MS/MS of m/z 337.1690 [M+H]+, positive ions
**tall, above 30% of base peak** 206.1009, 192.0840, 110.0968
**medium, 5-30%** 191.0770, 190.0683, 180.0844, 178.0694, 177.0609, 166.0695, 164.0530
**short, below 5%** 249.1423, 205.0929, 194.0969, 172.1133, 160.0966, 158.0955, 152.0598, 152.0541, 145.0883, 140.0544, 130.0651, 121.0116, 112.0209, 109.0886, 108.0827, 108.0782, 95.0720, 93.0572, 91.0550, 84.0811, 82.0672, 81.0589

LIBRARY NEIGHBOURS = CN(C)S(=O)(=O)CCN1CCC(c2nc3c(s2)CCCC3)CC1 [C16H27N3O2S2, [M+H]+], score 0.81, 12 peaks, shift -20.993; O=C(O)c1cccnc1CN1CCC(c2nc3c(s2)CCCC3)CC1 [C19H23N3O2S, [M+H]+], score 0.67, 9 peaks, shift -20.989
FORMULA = C16H24N4O2S
FRAGMENTS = 206.1009 C12H16NS+; 192.0840 C11H14NS+; 178.0694 C10H12NS+; 164.0530 C9H10NS+; 110.0968 C7H12N+
RDBE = 7
SMILES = CC(C(=O)NC(N)=O)N1CCC(c2nc3c(s2)CCCC3)CC1
NAME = {2-[4-(4,5,6,7-tetrahydro-1,3-benzothiazol-2-yl)piperidin-1-yl]propanoyl}urea
INSTRUMENT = Bruker timsTOF Pro 2
COLLISION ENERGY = 60 eV
CCS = 267.8
